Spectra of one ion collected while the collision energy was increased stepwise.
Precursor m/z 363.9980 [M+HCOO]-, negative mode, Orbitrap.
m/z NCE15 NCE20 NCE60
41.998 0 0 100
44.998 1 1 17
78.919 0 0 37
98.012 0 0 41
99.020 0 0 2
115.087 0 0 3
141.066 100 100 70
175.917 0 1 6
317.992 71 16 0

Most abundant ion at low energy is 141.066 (C6H9N2O2-); at high energy it is 41.998 (CNO-).
Proposed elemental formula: C10H14BrN3O2S
Canonical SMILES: CC(C)C(NC(=O)Nc1cscc1Br)C(N)=O
